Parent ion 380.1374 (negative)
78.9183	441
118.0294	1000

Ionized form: [M+Cl]-
Formula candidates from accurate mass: C13H23F4N3O3 (+1.3 ppm), C18H23N3O4 (-2.5 ppm), C18H29ClFNS (-3.8 ppm), C11H28N3O7P (+4.4 ppm); 22 CHNOPSFCl formulas within 5 ppm
From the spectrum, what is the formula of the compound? C18H23N3O4
Give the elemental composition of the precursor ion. C18H23ClN3O4-
Degree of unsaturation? 9
Which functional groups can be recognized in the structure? ester, amide, phenol, methoxy, benzene ring, pyrazole
Canonical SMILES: CCC(CC)n1nccc1C(=O)NC(C(=O)OC)c1cccc(O)c1
Instrument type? Orbitrap ID-X
Collision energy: NCE 60
